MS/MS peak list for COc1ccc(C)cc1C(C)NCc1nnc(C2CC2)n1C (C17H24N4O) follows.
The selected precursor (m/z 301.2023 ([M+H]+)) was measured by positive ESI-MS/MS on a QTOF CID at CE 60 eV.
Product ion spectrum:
peak;m/z (Th);RA;Ion
1;77.039;19;C6H5+
2;91.054;100;C7H7+
3;104.062;19;C8H8+
4;115.055;24;C9H7+
5;117.070;45;C9H9+
6;119.086;29;C9H11+
7;124.087;60;C6H10N3+
8;134.073;24;C7H8N3+
